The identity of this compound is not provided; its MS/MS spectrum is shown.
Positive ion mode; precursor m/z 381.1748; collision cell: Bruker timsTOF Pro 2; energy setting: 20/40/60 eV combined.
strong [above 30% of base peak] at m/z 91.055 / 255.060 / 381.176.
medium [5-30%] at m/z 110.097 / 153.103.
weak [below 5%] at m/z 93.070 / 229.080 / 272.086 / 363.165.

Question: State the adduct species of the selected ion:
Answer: [M+H]+
Question: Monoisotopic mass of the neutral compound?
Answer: 380.1671
Question: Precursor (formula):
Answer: C21H25N4OS+
Question: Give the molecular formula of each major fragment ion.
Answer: 255.060 C14H11N2OS+, 153.103 C8H13N2O+, 110.097 C7H12N+, 91.055 C7H7+
Question: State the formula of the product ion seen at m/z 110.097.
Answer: C7H12N+
Question: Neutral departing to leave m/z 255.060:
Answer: C7H14N2
Question: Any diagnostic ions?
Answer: 91.055 = benzyl/tropylium
Question: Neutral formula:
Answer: C21H24N4OS
Question: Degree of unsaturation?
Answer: 12
Question: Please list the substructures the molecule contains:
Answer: amide, secondary amine, benzene ring, pyrrolidine, thiophene, pyrazole
Question: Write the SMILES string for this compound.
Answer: Cc1nn(Cc2ccccc2)c2sc(C(=O)NC3CC4CNC(C4)C3)cc12
Question: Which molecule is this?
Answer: N-{6-azabicyclo[3.2.1]octan-3-yl}-1-benzyl-3-methyl-1H-thieno[2,3-c]pyrazole-5-carboxamide
